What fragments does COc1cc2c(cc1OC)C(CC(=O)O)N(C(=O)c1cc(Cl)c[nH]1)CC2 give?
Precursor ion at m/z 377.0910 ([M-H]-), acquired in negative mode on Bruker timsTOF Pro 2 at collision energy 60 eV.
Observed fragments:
    ion at 175.0638, 43
    ion at 162.0679, 7
    ion at 161.0476, 24
    ion at 147.0449, 100 "C9H7O2-"
    ion at 146.0372, 18
    ion at 143.0011, 19 "C5H4ClN2O-"
    ion at 99.9958, 36 "C4H3ClN-"
    ion at 98.9880, 8 "C4H2ClN-"
Ion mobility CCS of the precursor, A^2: 189.5
